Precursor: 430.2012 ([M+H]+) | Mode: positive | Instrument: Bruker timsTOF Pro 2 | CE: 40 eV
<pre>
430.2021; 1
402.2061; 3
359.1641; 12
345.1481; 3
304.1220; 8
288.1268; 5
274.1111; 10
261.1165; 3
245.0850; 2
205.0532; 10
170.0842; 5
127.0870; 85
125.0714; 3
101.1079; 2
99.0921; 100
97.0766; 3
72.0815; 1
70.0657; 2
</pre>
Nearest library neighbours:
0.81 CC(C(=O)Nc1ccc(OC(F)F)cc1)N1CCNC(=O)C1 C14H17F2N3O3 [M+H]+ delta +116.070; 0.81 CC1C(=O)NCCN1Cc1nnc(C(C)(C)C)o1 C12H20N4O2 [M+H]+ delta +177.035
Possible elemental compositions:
C27H27NO4 (-0.2 ppm), C12H28F5N7O2S (-1.4 ppm), C22H28ClN5O2 (+1.8 ppm), C28H28FNS (+3.0 ppm); 112 CHNOPSFCl formulas within 10 ppm
From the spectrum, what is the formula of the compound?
C22H28ClN5O2
Loss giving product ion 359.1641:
C3H5NO
Best-matching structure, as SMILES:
c1(-n2ncc3c2CC(C)(C)CN(C(=O)CN2CCN(C)C(=O)C2)C3)ccccc1Cl
